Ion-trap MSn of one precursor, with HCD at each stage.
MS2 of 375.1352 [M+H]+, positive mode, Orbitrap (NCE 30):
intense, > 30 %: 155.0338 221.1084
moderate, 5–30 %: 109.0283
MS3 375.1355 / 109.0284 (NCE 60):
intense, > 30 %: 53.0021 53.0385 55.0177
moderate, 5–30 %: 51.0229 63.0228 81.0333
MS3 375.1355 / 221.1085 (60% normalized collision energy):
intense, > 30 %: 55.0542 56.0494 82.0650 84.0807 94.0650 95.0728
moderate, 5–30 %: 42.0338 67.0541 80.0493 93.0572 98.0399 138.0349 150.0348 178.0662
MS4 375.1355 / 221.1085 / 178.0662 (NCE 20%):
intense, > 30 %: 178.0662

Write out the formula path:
C19H20FN2O5+, minus C13H15FN2O3 gives C6H5O2+
C19H20FN2O5+, minus C7H6O4 gives C12H14FN2O+, minus C2H5N gives C10H9FNO+
Q: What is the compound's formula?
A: C19H19FN2O5
Q: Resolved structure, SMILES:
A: O=c1cc(CO)oc(CN2CCC(c3noc4cc(F)ccc34)CC2)c1O
